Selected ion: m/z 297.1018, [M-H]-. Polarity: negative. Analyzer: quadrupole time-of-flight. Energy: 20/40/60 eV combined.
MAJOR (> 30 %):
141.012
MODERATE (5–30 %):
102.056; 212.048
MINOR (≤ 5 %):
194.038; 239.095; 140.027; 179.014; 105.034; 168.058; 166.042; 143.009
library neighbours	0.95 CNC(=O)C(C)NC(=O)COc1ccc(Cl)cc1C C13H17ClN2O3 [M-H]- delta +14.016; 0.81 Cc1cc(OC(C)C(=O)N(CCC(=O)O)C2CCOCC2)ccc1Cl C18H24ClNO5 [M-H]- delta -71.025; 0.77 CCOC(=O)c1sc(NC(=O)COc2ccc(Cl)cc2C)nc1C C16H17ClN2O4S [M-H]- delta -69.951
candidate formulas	C14H19ClN2O3 (+2.2 ppm), C10H12F2N8O (-3.8 ppm), C20H14N2O (-5.2 ppm), C7H16ClFN8O2 (+7.4 ppm); 39 CHNOPSFCl formulas within 10 ppm
formula	C14H19ClN2O3
groups	amide; benzene ring; aryl chloride
smiles	CCNC(=O)C(C)NC(=O)COc1ccc(Cl)cc1C
name	2-[2-(4-chloro-2-methylphenoxy)acetamido]-N-ethylpropanamide
